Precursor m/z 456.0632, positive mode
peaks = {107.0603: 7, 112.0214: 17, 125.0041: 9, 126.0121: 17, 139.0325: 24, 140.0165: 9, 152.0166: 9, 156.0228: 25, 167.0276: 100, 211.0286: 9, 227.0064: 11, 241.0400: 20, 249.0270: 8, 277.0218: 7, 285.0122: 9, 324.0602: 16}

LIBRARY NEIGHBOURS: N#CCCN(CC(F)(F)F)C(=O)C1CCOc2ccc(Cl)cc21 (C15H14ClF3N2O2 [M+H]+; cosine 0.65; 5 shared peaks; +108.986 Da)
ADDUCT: [M+H]+
CANDIDATE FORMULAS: C11H15ClF5N7O3S (-1.4 ppm), C16H17N5O7S2 (-2.2 ppm), C17H23Cl2NO7S (-2.9 ppm), C15H15FN7O5PS (-3.9 ppm), C16H13F3N7O2PS (+4.0 ppm); 177 CHNOPSFCl formulas within 5 ppm
FORMULA: C16H17N5O7S2
CLASS: Lactams / Beta lactams
NP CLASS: Amino acids and Peptides; β-lactams; Cephalosporins
SMILES: CON=C(C(=O)NC1C(=O)N2C(C(=O)O)=C(COC(C)=O)CSC12)c1csc(N)n1
NAME: cefotaxime
INSTRUMENT: Orbitrap ID-X
COLLISION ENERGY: NCE 20%
